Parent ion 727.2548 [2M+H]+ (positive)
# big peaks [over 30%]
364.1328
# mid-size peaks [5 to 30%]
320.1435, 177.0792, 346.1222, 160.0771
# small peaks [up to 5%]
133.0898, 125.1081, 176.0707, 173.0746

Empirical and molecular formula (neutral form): C17H21N3O4S
MS2 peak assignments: 364.1328 C17H22N3O4S+; 346.1222 C17H20N3O3S+; 160.0771 C10H10NO+; 133.0898 C9H11N+
Identify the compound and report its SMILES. CC(C)Cn1cnc(S(=O)(=O)N2CCCc3cc(C(=O)O)ccc32)c1
Library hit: 1-{[1-(2-methylpropyl)-1H-imidazol-4-yl]sulfonyl}-1,2,3,4-tetrahydroquinoline-6-carboxylic acid
Which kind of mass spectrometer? Bruker timsTOF Pro 2
Which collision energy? 40 eV
CCS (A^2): 251.4
